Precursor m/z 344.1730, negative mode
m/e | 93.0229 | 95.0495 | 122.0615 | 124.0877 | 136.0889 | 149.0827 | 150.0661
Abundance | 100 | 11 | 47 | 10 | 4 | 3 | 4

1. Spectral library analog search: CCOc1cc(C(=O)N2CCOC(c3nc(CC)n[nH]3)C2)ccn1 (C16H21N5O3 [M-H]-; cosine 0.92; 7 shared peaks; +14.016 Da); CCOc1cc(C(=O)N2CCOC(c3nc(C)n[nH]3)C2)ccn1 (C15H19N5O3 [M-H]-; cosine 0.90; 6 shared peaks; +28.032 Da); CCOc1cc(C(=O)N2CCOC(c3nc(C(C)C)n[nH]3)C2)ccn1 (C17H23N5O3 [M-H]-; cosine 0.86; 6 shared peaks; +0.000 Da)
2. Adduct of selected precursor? [M-H]-
3. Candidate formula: C17H23N5O3
4. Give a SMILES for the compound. CCCc1n[nH]c(C2CN(C(=O)c3ccnc(OCC)c3)CCO2)n1
5. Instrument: Bruker timsTOF Pro 2
6. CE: 60 eV
7. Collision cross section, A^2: 183.2
